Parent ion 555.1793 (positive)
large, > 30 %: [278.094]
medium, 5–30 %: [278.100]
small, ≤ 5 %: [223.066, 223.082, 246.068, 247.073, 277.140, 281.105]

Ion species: [2M+H]+. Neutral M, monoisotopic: 277.0863. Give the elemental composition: C13H12FN3O3. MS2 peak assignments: 278.094 C13H13FN3O3+. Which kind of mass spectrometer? Bruker timsTOF Pro 2. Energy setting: 20 eV. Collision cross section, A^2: 224.5.
